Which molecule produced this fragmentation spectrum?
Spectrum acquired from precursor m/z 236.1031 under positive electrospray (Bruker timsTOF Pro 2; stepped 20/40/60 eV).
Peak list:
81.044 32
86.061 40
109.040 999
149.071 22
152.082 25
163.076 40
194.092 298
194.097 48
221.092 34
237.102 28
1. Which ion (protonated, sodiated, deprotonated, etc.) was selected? [M+H-H2O]+
2. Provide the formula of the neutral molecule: C11H15N3O4
3. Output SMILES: C1OCCN(C(=O)c2[nH]ncc2C)C1CC(=O)O
